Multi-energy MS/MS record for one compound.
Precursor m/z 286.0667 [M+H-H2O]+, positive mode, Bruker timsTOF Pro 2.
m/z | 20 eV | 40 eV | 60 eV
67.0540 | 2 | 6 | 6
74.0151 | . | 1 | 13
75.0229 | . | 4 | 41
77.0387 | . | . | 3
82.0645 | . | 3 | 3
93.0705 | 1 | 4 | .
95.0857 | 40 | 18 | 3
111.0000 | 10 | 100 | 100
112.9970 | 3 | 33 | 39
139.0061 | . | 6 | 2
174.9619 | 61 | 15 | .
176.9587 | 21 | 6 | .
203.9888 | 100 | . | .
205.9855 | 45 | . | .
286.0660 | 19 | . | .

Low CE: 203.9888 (C7H7ClNO2S+) most intense. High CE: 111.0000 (C6H4Cl+) most intense.
Which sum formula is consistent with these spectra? C13H18ClNO3S. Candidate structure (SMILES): O=S(=O)(NCC(O)C1CCCC1)c1cccc(Cl)c1. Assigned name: 3-chloro-N-(2-cyclopentyl-2-hydroxyethyl)benzene-1-sulfonamide.
